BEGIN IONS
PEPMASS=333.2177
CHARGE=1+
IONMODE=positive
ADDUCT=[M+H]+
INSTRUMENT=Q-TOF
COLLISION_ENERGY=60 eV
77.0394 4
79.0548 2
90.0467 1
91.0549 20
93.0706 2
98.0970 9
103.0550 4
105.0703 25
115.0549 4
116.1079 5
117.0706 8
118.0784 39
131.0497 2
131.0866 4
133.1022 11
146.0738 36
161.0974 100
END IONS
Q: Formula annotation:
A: C19H28N2O3
Q: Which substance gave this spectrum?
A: 4-tert-butyl-N-[2-(4-hydroxyazepan-1-yl)-2-oxoethyl]benzamide
Q: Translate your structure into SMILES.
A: CC(C)(C)c1ccc(C(=O)NCC(=O)N2CCCC(O)CC2)cc1
